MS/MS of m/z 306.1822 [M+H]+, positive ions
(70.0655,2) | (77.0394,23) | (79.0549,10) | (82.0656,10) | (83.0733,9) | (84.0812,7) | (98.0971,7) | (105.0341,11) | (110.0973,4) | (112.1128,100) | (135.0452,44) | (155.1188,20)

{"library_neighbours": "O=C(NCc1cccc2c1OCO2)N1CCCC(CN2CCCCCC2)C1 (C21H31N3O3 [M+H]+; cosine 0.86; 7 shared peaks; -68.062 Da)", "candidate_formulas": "C9H23N9OS (+1.0 ppm), C16H23N3O3 (+3.2 ppm), C10H24N7O2P (+6.6 ppm), C16H26ClF2N (+9.0 ppm); 17 CHNOPSFCl formulas within 10 ppm", "formula": "C16H23N3O3", "fragments": "135.0452 C8H7O2+, 112.1128 C7H14N+, 77.0394 C6H5+", "smiles": "CN1CCC(CNC(=O)NCc2cccc3c2OCO3)CC1", "instrument": "Bruker timsTOF Pro 2", "collision_energy": "60 eV", "ccs": "168.6"}
